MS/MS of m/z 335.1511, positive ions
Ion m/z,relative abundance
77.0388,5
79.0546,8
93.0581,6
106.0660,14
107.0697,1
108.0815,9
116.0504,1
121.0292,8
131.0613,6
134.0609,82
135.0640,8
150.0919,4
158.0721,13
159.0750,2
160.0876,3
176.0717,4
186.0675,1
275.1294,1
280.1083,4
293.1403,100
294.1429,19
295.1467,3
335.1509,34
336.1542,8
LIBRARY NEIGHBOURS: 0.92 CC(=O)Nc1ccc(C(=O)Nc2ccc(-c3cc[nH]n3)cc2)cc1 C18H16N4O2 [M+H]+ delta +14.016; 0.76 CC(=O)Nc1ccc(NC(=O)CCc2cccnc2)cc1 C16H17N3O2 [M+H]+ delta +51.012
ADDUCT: [M+H]+
FORMULA: C19H18N4O2
DIAGNOSTIC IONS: 77.0388 = phenyl
RDBE: 13
SMILES: CC(=O)N(C)c1ccc(C(=O)Nc2ccc(-c3cc[nH]n3)cc2)cc1
INSTRUMENT: Bruker timsTOF Pro 2
COLLISION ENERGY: 20/40/60 eV combined
CCS: 175.5
